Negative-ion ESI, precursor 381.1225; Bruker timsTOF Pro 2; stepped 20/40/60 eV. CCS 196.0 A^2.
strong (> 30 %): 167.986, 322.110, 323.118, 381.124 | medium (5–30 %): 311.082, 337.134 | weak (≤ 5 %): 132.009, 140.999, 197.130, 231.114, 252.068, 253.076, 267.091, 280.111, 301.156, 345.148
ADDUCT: [M-H]-
CANDIDATE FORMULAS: C18H23ClN2O5 (+0.6 ppm), C20H22F3O2P (-3.1 ppm), C16H27FO5S2 (+3.6 ppm), C14H19ClN8O3 (+7.6 ppm); 134 CHNOPSFCl formulas within 10 ppm
FORMULA: C18H23ClN2O5
PRECURSOR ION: C18H22ClN2O5-
FRAGMENTS: 337.134 C17H22ClN2O3-, 323.118 C16H20ClN2O3-, 322.110 C16H19ClN2O3-, 311.082 C14H16ClN2O4-, 301.156 C17H21N2O3-, 231.114 C13H15N2O2-, 167.986 C7H3ClNO2-, 132.009 C7H2NO2-
GROUPS: carboxylic acid; amide; benzene ring; piperidine; aryl chloride
SMILES: CCCC(=O)N1CCCCC1C(=O)Nc1ccc(OCC(=O)O)c(Cl)c1
